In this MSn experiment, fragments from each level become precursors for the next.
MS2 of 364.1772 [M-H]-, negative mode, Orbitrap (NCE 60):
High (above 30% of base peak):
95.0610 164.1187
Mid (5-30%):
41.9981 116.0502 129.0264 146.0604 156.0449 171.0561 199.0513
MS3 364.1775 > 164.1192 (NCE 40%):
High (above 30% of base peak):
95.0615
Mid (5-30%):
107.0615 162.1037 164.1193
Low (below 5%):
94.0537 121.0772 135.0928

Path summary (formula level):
C20H22N5O2- -(C11H8N2O2)-> C9H14N3-
Give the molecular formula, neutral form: C20H23N5O2. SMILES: Cc1cc(C2CCCN(C(=O)Cn3cc(C(N)=O)c4ccccc43)C2)n[nH]1.
